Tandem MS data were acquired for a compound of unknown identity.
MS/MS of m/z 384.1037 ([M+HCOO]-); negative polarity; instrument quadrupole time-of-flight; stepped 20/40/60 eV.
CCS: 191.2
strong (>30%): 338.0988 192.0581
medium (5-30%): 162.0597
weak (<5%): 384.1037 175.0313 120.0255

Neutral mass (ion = [M+HCOO]-): 384.1037 - 44.9982 = 339.1055 Da.
Mass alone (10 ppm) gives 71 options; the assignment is C15H18FN3O3S, error +0.6 ppm, RDBE 8.
Annotated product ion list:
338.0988 C15H17FN3O3S-, loss of formic acid from the adduct (CH2O2)
192.0581 C9H7FN3O-, loss of C7H12O4S
175.0313 C9H4FN2O-, loss of C7H15NO4S
162.0597 C6H12NO2S-, loss of C10H7FN2O3
120.0255 C7H3FN-, loss of C9H16N2O5S
Possible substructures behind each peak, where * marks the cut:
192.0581 *NC(=O)NCc1ccc(C#N)c(F)c1
175.0313 *C(=O)NCc1ccc(C#N)c(F)c1
162.0597 *NC1CCC(C)S(=O)(=O)C1
120.0255 *c1ccc(C#N)c(F)c1
Pretty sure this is CC1CCC(NC(=O)NCc2ccc(C#N)c(F)c2)CS1(=O)=O - formula checks out as C15H18FN3O3S.
